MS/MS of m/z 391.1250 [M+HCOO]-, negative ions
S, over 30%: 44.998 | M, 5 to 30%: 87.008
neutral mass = 346.1264
formula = C15H22O9
fragments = 87.008 C3H3O3-, 44.998 CHO2-
rdbe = 5
smiles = c1(COC2OC(CO)C(O)C(O)C2O)cc(OC)c(O)c(OC)c1
instrument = Orbitrap ID-X
collision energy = NCE 60
